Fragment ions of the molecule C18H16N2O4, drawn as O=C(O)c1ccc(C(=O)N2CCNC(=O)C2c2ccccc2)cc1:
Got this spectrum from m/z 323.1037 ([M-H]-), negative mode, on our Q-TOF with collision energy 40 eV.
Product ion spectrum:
mz = np.array([117.0338,120.0460,132.0438,146.0590,192.0803,193.0656,235.0600,279.1109])
rel_int = np.array([0.070,0.062,0.080,0.381,0.879,0.353,0.089,1.000])
